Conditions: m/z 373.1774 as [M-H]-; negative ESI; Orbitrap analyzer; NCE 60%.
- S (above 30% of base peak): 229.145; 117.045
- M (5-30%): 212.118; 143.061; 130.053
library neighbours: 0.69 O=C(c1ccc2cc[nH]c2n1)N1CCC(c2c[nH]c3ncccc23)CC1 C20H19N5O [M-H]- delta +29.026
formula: C21H22N6O
fragments: 229.145 C13H17N4-, 212.118 C13H14N3-, 143.061 C9H7N2-, 130.053 C8H6N2-, 117.045 C7H5N2-
class: N-phenylureas
groups: tertiary amine; nitrile; urea; benzene ring; piperidine; imidazole
smiles: CN1CCC(NC(=O)Nc2ccc(C#N)cc2)CC1c1nc2ccccc2[nH]1
name: Glasdegib
